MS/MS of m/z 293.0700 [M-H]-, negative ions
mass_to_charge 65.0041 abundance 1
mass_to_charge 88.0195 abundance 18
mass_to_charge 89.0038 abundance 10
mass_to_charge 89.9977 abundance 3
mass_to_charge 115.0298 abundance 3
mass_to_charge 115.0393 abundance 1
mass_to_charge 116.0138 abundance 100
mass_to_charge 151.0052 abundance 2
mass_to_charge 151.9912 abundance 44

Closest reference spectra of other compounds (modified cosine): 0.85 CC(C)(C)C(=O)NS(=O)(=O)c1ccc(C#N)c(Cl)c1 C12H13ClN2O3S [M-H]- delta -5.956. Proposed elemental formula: C14H15ClN2O3. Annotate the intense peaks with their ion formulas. 151.9912 C7H3ClNO-, 116.0138 C7H2NO-, 89.0038 C6HO-, 88.0195 C6H2N-. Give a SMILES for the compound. N#Cc1ccc(OCC(=O)NCC2CCCO2)cc1Cl. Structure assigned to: 2-(3-chloro-4-cyanophenoxy)-N-[(oxolan-2-yl)methyl]acetamide. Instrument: Bruker timsTOF Pro 2. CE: 60 eV. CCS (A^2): 167.3.
